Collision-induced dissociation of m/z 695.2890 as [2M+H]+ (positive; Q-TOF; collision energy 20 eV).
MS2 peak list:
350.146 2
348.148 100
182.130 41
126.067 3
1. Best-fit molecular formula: C18H22ClN3O2
2. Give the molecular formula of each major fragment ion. 348.148 C18H23ClN3O2+; 182.130 C9H16N3O+; 126.067 C5H8N3O+
3. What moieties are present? amide; benzene ring; pyrazole; aryl chloride
4. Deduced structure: Cc1cc(C(=O)NC2CCOc3c(Cl)cccc32)nn1C(C)(C)C
